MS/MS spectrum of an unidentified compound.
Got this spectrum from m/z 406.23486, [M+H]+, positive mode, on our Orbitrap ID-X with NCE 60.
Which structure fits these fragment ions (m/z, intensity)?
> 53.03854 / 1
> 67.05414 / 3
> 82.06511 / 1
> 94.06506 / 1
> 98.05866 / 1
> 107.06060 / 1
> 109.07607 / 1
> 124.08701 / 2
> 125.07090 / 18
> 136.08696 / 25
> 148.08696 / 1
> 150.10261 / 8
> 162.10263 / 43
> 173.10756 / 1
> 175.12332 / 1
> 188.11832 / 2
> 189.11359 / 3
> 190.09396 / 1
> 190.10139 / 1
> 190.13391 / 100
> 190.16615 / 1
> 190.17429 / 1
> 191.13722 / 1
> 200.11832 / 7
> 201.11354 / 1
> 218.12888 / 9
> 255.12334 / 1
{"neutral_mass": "405.2277", "precursor_ion": "C22H28N7O+", "fragments": "190.13391 C11H16N3+; 162.10263 C9H12N3+; 136.08696 C7H10N3+", "formula": "C22H27N7O", "rdbe": "13", "groups": "amide, aniline nitrogen, benzene ring, piperidine, pyrimidine", "smiles": "Cc1cc(C)nc(N2CCCC(C(=O)Nc3n[nH]c(CCc4ccccc4)n3)C2)n1"}
